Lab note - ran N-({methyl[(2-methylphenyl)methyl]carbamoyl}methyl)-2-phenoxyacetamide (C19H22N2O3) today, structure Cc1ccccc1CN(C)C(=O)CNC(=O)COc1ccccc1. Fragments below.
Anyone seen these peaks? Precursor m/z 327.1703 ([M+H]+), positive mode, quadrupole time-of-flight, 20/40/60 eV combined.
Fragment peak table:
77.039:10[C6H5+] 79.054:9[C6H7+] 103.055:7[C8H7+] 105.070:100[C8H9+] 136.113:5[C9H14N+] 268.133:3
